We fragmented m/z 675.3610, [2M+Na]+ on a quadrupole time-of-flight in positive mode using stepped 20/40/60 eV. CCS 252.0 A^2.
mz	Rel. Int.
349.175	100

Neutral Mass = 326.1855
Formula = C17H22N6O
Precursor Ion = C34H44N12NaO2+
Fragments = 349.175 C17H22N6NaO+
